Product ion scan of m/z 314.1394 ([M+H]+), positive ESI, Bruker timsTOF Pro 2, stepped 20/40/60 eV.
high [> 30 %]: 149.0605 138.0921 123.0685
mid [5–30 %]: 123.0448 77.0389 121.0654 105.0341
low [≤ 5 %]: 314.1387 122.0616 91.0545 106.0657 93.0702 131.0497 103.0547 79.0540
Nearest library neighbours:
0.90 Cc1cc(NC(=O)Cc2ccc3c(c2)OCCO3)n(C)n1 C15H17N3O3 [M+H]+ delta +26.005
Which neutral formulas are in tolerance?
C13H22F3NO2S (-0.7 ppm), C18H19NO4 (+2.3 ppm), C8H20FN7O3S (-3.6 ppm), C15H23NO4S (-8.5 ppm); 36 CHNOPSFCl formulas within 10 ppm
Molecular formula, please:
C18H19NO4
Identify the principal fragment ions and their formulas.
149.0605 C9H9O2+, 138.0921 C8H12NO+, 123.0685 C7H9NO+
Report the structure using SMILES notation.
COc1ccc(C)cc1NC(=O)Cc1ccc2c(c1)OCCO2
